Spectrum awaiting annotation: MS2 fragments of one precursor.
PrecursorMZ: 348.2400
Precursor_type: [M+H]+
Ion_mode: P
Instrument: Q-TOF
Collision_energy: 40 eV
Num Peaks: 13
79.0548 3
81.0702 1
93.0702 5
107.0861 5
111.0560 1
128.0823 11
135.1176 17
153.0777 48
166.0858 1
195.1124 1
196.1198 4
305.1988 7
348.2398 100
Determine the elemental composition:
C18H29N5O2
Annotation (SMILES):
CN(Cc1nnc2n1CCN(C)C2=O)C(=O)CCCC1CCCCC1
